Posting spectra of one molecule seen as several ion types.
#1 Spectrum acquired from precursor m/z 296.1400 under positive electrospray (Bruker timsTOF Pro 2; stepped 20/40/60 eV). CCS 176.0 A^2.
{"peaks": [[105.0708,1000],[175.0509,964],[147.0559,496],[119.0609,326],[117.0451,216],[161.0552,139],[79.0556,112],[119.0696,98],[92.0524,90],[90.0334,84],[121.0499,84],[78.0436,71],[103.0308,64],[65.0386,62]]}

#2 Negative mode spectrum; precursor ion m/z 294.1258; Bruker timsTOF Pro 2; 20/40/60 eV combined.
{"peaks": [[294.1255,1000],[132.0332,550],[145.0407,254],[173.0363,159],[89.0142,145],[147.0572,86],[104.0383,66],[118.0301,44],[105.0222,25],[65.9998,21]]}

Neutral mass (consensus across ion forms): 295.1327 from 296.1400 as [M+H]+; 295.1331 from 294.1258 as [M-H]-
{"formula": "C17H17N3O2", "fragments": "from the [M+H]+ precursor, 175.0509 C9H7N2O2+; 147.0559 C8H7N2O+; 119.0609 C7H7N2+; 117.0451 C7H5N2+; 105.0708 C8H9+", "smiles": "c1ccc(C)cc1CNC(=O)Cn1ccc(C)c(C#N)c1=O"}
